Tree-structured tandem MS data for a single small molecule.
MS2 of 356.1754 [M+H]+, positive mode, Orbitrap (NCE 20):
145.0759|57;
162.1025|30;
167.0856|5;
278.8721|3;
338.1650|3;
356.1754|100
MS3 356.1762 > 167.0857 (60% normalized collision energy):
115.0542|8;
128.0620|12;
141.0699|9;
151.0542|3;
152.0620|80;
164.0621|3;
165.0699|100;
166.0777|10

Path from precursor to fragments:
C23H22N3O+ -(C10H11N3O)-> C13H11+
FORMULA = C23H21N3O
SMILES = N(CCc1nc2ccccc2[nH]1)C(=O)C(c1ccccc1)c1ccccc1
